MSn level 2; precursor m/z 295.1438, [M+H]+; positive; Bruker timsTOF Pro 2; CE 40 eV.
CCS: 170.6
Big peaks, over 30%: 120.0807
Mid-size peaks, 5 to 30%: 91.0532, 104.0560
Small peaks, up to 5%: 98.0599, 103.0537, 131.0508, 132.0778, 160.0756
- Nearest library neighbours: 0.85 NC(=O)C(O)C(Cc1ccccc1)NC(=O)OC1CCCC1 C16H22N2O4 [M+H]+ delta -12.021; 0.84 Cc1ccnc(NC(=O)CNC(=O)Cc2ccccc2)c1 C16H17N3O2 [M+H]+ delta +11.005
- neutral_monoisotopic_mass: 294.1368
- So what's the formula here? C18H18N2O2
- Elemental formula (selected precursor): C18H19N2O2+
- Main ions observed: 160.0756 C10H10NO+, 120.0807 C8H10N+, 91.0532 C7H7+
- Suggested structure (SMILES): C(=O)(Cc1ccccc1)NCC(=O)N1CCc2ccccc21
